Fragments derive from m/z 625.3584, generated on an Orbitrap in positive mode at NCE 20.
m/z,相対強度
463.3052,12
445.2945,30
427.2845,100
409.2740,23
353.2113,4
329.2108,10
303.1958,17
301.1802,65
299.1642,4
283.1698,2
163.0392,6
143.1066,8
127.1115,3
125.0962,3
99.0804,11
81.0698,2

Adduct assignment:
[M+H-H2O]+
Uncharged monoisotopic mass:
642.3615
Candidate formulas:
C33H54O12 (+0.3 ppm), C31H58F3N2O2PS2 (-2.0 ppm), C32H50ClF3N6O2 (-3.0 ppm); 210 CHNOPSFCl formulas within 5 ppm
From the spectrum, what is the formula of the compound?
C33H54O12
Origin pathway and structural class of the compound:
Terpenoids / Steroids / Ecdysteroids
Propose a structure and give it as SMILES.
CC(C)(CCC(O)C(C)(O)C1CCC2(O)C3=CC(=O)C4CC(O)C(O)CC4(C)C3CCC12C)OC1OC(CO)C(O)C(O)C1O
What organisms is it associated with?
Rhaponticum carthamoides, Pfaffia iresinoides
